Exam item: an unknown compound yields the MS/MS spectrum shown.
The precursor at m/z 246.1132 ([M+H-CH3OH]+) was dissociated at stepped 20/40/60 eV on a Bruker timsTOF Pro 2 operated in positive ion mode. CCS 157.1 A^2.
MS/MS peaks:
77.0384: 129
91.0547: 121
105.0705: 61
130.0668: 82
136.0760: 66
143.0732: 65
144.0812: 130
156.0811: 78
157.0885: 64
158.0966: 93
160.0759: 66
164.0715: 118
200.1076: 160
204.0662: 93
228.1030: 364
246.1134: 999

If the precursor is [M+H-CH3OH]+, then M = 246.1132 + 31.0189 = 277.1321 Da.
A 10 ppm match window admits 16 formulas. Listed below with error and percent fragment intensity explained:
C15H19NO4 +2.6 ppm, 100%
C10H20ClN5O2 +5.7 ppm, 60%
C13H16FN5O -6.3 ppm, 66%
C9H20N5O3P +6.4 ppm, 100%
C8H16FN7O3 +8.2 ppm, 100%
Candidate C15H19NO4 preferred (+2.6 ppm, RDBE 7); candidates such as C9H20N5O3P achieve the same coverage only with more heteroatom kinds.
How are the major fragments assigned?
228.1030 C14H14NO2+, loss of water (H2O)
204.0662 C11H10NO3+, loss of C3H6
200.1076 C13H14NO+, loss of formic acid (or H2O + CO) (CH2O2)
164.0715 C9H10NO2+, loss of C5H6O
158.0966 C11H12N+, loss of C3H4O3
144.0812 C10H10N+, loss of C4H6O3
130.0668 C9H8N+, loss of C5H8O3
91.0547 C7H7+, loss of C7H9NO3
77.0384 C6H5+, loss of C8H11NO3; phenyl
This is 5-(1-methoxycyclobutaneamido)-2,4-dimethylbenzoic acid (C15H19NO4): COC1(C(=O)Nc2cc(C(=O)O)c(C)cc2C)CCC1
